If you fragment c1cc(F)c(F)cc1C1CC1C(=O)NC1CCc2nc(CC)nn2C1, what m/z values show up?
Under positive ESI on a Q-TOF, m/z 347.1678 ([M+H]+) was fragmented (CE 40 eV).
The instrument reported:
big peaks, above 30% of base peak | 150.1034, 153.0521, 181.0472
mid-size peaks, 5-30% | 133.0460, 163.0365, 167.1300, 168.1148, 347.1690
